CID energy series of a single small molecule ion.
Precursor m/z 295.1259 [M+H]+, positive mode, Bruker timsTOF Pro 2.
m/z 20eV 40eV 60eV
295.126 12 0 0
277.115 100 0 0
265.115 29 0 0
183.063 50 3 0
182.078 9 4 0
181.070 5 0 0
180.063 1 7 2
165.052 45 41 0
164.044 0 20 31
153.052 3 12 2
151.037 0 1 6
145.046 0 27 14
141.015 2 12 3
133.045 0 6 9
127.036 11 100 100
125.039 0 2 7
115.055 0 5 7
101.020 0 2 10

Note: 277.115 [C15H15F2N2O+] is the top peak at low CE, replaced by 127.036 [C7H5F2+] once the energy is high.
fragments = 277.115 C15H15F2N2O+, 265.115 C14H15F2N2O+, 183.063 C10H9F2O+, 165.052 C10H7F2+, 164.044 C10H6F2+, 153.052 C9H7F2+, 145.046 C7H7F2O+, 141.015 C7H3F2O+
formula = C15H16F2N2O2
name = rac-2-cyano-N-[(2R,3S)-2-(3,4-difluorophenyl)oxolan-3-yl]-2,2-dimethylacetamide
smiles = N#CC(C)(C)C(=O)NC1CCOC1c1ccc(F)c(F)c1
